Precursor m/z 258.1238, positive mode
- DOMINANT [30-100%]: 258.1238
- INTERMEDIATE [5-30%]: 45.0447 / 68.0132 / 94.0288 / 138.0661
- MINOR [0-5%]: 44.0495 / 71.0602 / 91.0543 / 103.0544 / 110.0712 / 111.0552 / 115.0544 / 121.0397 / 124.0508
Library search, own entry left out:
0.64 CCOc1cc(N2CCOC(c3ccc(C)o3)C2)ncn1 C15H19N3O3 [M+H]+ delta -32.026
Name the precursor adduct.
[M+H]+
Neutral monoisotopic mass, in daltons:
257.1164
Molecular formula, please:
C14H15N3O2
Fragment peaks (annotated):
138.0661 C6H8N3O+, 110.0712 C5H8N3+
Precursor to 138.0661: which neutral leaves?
C8H8O
Structure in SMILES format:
O=c1cc(N2CCOC(c3ccccc3)C2)nc[nH]1
MS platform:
Orbitrap ID-X
CE:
NCE 20/45/60 merged
